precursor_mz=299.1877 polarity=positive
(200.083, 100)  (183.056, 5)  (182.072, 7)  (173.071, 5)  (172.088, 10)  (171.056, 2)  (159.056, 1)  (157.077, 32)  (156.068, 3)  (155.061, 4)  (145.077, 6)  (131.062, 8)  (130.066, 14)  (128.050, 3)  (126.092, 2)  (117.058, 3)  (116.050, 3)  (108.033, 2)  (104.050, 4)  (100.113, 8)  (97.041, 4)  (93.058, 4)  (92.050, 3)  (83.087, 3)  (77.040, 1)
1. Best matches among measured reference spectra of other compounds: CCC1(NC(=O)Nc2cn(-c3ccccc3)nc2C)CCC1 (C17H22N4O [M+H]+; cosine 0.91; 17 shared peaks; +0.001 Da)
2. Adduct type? [M+H]+
3. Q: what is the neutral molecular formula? C17H22N4O
4. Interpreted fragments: 200.083 C11H10N3O+, 183.056 C11H7N2O+, 182.072 C11H8N3+, 172.088 C10H10N3+, 157.077 C10H9N2+, 145.077 C9H9N2+, 100.113 C6H14N+, 97.041 C4H5N2O+
5. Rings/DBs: 9
6. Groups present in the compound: urea, benzene ring, pyrrolidine, pyrazole
7. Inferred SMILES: Cc1nn(-c2ccccc2)cc1NC(=O)N1CCC(C)(C)C1
8. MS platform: Bruker timsTOF Pro 2
9. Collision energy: 40 eV
10. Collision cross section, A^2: 182.1
